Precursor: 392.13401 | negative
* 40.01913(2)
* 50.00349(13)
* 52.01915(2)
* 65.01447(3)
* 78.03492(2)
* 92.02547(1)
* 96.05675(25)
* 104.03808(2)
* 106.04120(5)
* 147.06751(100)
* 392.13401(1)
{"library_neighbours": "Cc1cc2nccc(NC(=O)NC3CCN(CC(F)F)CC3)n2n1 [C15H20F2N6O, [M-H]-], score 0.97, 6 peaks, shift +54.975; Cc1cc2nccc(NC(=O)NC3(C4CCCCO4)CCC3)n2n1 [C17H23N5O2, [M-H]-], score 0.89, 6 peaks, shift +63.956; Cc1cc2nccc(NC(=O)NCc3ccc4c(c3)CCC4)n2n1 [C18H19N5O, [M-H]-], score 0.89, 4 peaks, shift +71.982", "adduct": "[M-H]-", "candidate_formulas": "C18H18F3N5O2 (+0.1 ppm), C11H26F2N5O4PS (+0.4 ppm), C14H28N5O2PS2 (-2.3 ppm); 60 CHNOPSFCl formulas within 5 ppm", "formula": "C18H18F3N5O2", "smiles": "Cc1cc2nccc(NC(=O)NCc3ccc(COCC(F)(F)F)cc3)n2n1", "instrument": "Orbitrap ID-X, MSn scans merged into one pseudo-MS2", "collision_energy": "merged NCE 20/30/40/60"}
